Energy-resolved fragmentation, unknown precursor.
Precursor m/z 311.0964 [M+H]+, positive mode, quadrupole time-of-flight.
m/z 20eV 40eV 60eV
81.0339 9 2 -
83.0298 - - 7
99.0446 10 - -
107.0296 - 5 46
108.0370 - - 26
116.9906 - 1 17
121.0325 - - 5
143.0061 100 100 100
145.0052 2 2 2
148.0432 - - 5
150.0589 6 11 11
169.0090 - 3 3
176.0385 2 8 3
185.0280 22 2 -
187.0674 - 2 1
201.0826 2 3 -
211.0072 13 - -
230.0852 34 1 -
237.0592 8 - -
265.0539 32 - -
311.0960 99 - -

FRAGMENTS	265.0539 C13H11ClFN2O+, 230.0852 C13H11FN2O+, 211.0072 C9H5ClFN2O+, 185.0280 C8H7ClFN2+, 150.0589 C8H7FN2+, 143.0061 C7H5ClF+, 108.0370 C7H5F+, 107.0296 C7H4F+
FORMULA	C15H16ClFN2O2
SMILES	CCOC1CC(c2nc(Cc3cccc(Cl)c3F)no2)C1
NAME	3-[(3-chloro-2-fluorophenyl)methyl]-5-(3-ethoxycyclobutyl)-1,2,4-oxadiazole
